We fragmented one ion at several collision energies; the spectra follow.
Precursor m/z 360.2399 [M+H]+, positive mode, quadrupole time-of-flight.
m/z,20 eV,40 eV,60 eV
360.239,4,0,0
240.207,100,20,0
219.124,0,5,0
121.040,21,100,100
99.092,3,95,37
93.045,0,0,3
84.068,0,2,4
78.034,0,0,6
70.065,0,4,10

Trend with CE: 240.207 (C13H26N3O+) dominant early, 121.040 (C6H5N2O+) dominant late.
1. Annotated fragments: 240.207 C13H26N3O+, 121.040 C6H5N2O+, 99.092 C5H11N2+
2. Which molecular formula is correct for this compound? C19H29N5O2
3. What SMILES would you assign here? CC1CCCC(NC(=O)CN2CCN(C(=O)Nc3cccnc3)CC2)C1
4. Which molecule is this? 4-{[(3-methylcyclohexyl)carbamoyl]methyl}-N-(pyridin-3-yl)piperazine-1-carboxamide
